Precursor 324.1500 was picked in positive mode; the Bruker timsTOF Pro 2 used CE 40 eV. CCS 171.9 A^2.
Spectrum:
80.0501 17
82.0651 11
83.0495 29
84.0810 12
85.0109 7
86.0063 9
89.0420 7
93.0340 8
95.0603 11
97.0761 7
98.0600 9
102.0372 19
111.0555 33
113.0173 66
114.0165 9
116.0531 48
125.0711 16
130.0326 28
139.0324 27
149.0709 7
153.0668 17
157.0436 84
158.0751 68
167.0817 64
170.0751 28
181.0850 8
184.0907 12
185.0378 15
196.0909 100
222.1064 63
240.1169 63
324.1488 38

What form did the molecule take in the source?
[M+H]+
neutral_monoisotopic_mass:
323.1416
Identify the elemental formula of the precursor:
C14H22N5O2S+
Major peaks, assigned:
240.1169 C11H18N3OS+, 222.1064 C11H16N3S+, 196.0909 C9H14N3S+, 170.0751 C7H12N3S+, 167.0817 C8H11N2O2+, 158.0751 C6H12N3S+, 111.0555 C5H7N2O+, 83.0495 C5H7O+
Which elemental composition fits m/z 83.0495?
C5H7O+
What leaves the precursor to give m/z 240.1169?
C3H4N2O
Formula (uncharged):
C14H21N5O2S
Rings/DBs:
7
Detected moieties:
aniline nitrogen
Structure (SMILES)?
Cc1noc(C2CCC(CNc3nc(C(C)(C)C)ns3)O2)n1
